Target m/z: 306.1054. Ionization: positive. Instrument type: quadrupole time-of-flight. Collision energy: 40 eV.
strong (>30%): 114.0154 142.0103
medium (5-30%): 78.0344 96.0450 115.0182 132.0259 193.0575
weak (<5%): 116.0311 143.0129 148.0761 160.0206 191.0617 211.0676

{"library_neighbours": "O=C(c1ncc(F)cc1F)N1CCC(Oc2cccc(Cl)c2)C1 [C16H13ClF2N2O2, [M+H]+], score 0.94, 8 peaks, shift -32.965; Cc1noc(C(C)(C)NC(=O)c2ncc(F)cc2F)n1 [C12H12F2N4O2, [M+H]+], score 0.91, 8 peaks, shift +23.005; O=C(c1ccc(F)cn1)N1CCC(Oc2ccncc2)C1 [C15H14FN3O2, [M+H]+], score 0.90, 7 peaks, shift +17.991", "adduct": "[M+H]+", "neutral_mass": "305.0976", "formula": "C15H13F2N3O2", "fragments": "193.0575 C10H7F2N2+, 148.0761 C9H10NO+, 142.0103 C6H2F2NO+, 114.0154 C5H2F2N+, 96.0450 C5H6NO+", "smiles": "O=C(c1ncc(F)cc1F)N1CCC(Oc2ccccn2)C1"}
